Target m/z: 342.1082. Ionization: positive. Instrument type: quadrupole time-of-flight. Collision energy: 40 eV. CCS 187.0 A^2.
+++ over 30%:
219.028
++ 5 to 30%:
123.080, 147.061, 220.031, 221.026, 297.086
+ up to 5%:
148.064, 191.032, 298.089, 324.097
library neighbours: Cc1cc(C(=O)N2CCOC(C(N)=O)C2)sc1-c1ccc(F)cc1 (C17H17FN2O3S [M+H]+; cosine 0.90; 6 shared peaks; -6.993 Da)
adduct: [M+H]+
neutral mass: 341.0998
candidate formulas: C20H20ClNS (+1.2 ppm), C18H16FN3OS (+3.3 ppm), C9H20Cl2F3N5O (+3.6 ppm), C9H19F4N3O4S (-6.8 ppm); 79 CHNOPSFCl formulas within 10 ppm
formula: C18H16FN3OS
fragments: 219.028 C12H8FOS+
groups: amide, benzene ring, thiophene, pyrimidine, aryl fluoride
smiles: Cc1nccc(CNC(=O)c2cc(-c3ccc(F)cc3)c(C)s2)n1
